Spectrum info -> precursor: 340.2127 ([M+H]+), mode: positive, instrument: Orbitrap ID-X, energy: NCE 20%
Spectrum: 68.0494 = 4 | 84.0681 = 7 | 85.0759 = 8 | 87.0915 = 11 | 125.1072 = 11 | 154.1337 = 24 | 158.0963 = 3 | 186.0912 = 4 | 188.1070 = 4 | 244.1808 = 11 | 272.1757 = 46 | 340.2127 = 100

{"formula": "C19H25N5O", "smiles": "O=C(C(c1ccccc1)n1cccn1)N1CCC(N2CCNCC2)C1"}
